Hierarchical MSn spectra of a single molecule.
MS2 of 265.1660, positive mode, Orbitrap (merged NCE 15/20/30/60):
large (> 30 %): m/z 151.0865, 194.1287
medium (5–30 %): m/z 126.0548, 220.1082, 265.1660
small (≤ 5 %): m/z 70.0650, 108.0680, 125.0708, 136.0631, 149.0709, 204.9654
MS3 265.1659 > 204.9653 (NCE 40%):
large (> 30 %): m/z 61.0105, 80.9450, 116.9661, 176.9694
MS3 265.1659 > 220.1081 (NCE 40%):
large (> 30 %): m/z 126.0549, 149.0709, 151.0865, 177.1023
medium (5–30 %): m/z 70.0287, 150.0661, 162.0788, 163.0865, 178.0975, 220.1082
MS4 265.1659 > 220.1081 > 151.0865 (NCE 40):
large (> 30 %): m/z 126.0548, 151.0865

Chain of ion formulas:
C13H21N4O2+ -(C2H7N)-> C11H14N3O2+ -(C3H3NO)-> C8H11N2O+
Which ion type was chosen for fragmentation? [M+H]+
Candidate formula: C13H20N4O2
Predicted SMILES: CCNC(=O)N1CCN(c2cc(OC)ccn2)CC1
